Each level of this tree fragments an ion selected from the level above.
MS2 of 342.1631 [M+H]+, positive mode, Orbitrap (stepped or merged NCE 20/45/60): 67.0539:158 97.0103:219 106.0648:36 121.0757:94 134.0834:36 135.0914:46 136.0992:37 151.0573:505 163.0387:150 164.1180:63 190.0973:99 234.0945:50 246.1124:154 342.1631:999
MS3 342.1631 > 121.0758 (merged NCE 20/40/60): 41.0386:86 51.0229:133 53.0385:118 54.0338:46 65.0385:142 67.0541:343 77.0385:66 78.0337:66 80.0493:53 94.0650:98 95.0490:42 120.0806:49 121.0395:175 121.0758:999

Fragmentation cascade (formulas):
C19H24N3OS+ -(C12H15NOS)-> C7H9N2+
What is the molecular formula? C19H23N3OS
Report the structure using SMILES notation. O=C(N1CCn2nc3c(c2C1)CCC3)C1(c2cccs2)CCCC1
